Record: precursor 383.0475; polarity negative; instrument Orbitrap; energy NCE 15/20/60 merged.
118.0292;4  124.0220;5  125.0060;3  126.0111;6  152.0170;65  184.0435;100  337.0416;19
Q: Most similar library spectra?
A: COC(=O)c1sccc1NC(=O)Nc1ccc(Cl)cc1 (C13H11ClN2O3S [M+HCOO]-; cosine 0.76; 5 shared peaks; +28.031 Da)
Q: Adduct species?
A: [M+HCOO]-
Q: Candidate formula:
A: C15H15ClN2O3S
Q: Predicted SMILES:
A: COC(=O)c1c(NC(=O)Nc2cccc(Cl)c2)sc(C)c1C
